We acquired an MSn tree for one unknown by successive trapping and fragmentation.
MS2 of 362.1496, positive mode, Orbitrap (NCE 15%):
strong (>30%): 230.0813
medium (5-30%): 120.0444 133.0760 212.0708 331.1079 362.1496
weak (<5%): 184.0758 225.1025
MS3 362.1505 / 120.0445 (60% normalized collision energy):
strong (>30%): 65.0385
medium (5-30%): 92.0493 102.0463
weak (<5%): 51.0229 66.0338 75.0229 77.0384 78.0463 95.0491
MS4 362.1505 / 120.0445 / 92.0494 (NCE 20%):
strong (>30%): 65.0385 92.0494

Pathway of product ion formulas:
C21H20N3O3+, minus C14H14N2O2 gives C7H6NO+, minus CO gives C6H6N+
1. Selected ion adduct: [M+H]+
2. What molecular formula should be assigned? C21H19N3O3
3. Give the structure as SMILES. CNC(=O)c1cccc(NC(=O)c2nc(-c3ccccc3)oc2C2CC2)c1
